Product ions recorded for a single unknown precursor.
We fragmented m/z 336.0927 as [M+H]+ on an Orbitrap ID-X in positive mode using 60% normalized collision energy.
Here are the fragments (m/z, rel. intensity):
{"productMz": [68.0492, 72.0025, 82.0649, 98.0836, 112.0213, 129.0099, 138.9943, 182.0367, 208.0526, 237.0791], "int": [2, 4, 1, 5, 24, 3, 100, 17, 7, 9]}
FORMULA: C16H18ClN3OS
SMILES: Cc1csc(CN2CCN(C(=O)c3cccc(Cl)c3)CC2)n1
